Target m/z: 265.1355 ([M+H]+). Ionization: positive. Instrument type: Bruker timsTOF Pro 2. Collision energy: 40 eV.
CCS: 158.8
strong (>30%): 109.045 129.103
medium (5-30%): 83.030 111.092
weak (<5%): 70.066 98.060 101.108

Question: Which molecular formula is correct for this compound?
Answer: C14H17FN2O2
Question: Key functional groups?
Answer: amide, lactam, benzene ring, aryl fluoride
Question: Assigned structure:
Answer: CN1CCC(N(C)C(=O)Cc2cccc(F)c2)C1=O
